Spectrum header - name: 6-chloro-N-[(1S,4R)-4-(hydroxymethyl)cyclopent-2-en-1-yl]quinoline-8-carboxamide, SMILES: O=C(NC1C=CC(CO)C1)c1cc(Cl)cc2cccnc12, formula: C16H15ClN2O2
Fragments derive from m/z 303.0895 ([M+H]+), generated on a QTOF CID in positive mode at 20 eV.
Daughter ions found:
79.0551	6	C6H7+
190.0059	28	C10H5ClNO+
207.0325	100	C10H8ClN2O+
303.0902	9	C16H16ClN2O2+
